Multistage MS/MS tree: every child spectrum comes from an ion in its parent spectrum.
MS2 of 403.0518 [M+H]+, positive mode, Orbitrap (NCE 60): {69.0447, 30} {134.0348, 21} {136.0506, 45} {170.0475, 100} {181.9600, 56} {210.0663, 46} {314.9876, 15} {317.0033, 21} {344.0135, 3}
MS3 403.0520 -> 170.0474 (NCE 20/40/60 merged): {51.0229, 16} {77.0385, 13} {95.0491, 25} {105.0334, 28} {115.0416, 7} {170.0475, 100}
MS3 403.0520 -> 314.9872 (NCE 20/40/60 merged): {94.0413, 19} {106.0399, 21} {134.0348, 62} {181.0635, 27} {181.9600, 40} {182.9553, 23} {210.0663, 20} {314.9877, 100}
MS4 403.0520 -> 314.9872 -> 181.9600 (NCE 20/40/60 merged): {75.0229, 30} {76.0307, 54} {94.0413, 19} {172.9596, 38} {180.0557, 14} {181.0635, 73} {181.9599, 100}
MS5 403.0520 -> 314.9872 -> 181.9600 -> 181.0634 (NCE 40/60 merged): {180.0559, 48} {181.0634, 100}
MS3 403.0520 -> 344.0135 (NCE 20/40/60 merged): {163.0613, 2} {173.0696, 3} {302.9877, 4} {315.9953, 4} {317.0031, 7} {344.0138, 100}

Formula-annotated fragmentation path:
C16H16BrN6O2+ -(C6H10BrN4O)-> C10H6N2O+
C16H16BrN6O2+ -(C3H8N2O)-> C13H8BrN4O+
C16H16BrN6O2+ -(C2H5NO)-> C14H11BrN5O+
Question: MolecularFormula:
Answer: C16H15BrN6O2
Question: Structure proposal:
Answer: CNC(=O)Cn1cc(Nc2cc(Oc3ccccc3Br)ncn2)cn1
